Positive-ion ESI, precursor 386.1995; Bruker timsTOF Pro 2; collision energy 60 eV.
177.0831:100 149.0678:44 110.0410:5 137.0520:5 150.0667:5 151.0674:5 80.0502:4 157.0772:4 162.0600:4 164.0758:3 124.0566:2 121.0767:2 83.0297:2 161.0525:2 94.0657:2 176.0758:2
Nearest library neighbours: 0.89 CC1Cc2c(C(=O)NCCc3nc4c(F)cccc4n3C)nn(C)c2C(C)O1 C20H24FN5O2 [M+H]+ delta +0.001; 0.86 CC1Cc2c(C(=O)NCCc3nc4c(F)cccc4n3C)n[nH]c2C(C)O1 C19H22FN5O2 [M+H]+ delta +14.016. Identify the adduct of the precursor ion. [M+H]+. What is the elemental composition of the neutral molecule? C20H24FN5O2. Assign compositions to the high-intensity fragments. 177.0831 C10H10FN2+, 150.0667 C7H8N3O+, 137.0520 C7H6FN2+. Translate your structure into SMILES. C(Cc1nc2c(F)cccc2n1C)NC(=O)c1c2c(nn1C)C(C)OC(C)C2.
